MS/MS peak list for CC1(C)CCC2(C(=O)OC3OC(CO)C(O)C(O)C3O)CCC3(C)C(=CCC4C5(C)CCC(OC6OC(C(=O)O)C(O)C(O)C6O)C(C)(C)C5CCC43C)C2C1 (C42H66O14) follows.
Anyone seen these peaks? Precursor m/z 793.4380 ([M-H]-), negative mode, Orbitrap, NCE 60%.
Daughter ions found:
m/z | 相対強度
----- | -----
57.034 | 0.09
59.013 | 0.15
71.013 | 0.19
72.993 | 0.11
75.008 | 1.00
85.029 | 0.94
87.008 | 0.09
95.014 | 0.12
99.008 | 0.11
113.024 | 0.34
455.353 | 0.11
497.362 | 0.08
